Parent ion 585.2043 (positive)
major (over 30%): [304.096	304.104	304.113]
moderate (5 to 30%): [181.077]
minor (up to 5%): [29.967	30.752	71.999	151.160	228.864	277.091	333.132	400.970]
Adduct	[2M+Na]+
Neutral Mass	281.1086
Formula	C14H19NO3S
Rdbe	6
Smiles	CN(C(=O)C1CCCC1)c1ccccc1S(C)(=O)=O
Instrument	Bruker timsTOF Pro 2
Collision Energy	60 eV
Ccs	223.9
